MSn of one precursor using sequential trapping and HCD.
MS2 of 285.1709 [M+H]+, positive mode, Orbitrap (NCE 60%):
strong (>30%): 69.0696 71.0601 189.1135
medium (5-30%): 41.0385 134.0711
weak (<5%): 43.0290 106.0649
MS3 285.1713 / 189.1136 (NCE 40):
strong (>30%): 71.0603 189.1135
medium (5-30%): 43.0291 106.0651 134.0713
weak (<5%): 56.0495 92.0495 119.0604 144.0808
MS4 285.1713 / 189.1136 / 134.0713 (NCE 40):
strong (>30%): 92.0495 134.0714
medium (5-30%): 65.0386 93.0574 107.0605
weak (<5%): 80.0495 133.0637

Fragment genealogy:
C16H21N4O+, minus C6H8O gives C10H13N4+, minus C3H5N gives C7H8N3+
{"formula": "C16H20N4O", "smiles": "CCc1nc(-c2ccccc2NC(=O)C2CCCC2)n[nH]1"}
